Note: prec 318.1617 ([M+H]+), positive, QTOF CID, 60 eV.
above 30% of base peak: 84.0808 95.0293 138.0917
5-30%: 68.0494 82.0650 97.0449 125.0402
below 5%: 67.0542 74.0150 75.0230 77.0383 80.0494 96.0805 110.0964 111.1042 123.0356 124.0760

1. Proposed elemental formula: C17H20FN3O2
2. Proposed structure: O=C(CCOc1ccc(F)cc1)N1CCCC1Cn1cccn1
